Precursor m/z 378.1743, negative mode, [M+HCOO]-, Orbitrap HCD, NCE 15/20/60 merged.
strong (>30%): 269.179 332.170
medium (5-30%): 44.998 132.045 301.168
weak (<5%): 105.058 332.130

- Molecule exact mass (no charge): 333.1763
- Based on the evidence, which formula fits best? C19H27NO2S
- What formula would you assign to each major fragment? 332.170 C19H26NO2S-; 269.179 C18H23NO-; 132.045 C8H6NO-
- Neutral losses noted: CH2O2 (formic acid from the adduct) to 332.170
- Resolved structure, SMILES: C[S+]([O-])Cc1cccc(NC(=O)C2CCC3CCCCC3C2)c1
